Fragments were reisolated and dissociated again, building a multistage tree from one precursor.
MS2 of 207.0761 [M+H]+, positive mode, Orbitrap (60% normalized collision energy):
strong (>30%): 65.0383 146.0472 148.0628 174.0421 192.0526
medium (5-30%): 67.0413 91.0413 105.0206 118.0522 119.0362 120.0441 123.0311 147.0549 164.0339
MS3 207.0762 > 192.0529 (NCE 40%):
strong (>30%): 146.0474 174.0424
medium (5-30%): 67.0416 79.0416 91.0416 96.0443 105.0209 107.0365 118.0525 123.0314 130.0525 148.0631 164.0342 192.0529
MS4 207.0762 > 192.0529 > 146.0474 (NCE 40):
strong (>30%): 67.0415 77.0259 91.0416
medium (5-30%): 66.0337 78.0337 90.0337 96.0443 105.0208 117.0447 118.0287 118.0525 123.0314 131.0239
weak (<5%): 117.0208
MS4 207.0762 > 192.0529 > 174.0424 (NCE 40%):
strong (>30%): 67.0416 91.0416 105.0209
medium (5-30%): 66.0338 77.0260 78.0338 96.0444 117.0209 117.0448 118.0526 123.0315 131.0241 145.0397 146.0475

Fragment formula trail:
C10H11N2O3+ -(CH3)-> C9H8N2O3+ -(CH2O2)-> C8H6N2O+
C10H11N2O3+ -(CH3)-> C9H8N2O3+ -(H2O)-> C9H6N2O2+
Q: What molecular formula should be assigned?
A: C10H10N2O3
Q: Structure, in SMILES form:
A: CN(C)c1nc2cccc(C(=O)O)c2o1
Q: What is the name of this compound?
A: 2-(Dimethylamino)-1,3-benzoxazole-7-carboxylic acid
